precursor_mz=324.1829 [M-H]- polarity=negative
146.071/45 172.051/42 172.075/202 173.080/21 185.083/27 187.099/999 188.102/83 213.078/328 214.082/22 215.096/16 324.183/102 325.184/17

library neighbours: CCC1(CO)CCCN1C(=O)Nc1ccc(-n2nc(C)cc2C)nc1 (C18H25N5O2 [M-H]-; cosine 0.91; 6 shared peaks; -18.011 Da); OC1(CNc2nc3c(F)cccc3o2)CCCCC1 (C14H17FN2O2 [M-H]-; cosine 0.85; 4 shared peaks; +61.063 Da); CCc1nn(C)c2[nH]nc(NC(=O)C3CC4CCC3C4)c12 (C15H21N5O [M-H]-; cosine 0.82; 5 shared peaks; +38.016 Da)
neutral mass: 325.1903
candidate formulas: C18H23N5O (-0.3 ppm), C12H25F2N5O3 (-7.3 ppm), C10H24FN7O4 (+8.6 ppm); 20 CHNOPSFCl formulas within 10 ppm
formula: C18H23N5O
fragments: 213.078 C11H9N4O-, 187.099 C10H11N4-, 146.071 C8H8N3-
smiles: Cc1cc(C)n(-c2ccc(NC(=O)N3CC4C(C3)C4(C)C)cn2)n1
instrument: Bruker timsTOF Pro 2
collision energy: 40 eV
ccs: 203.6
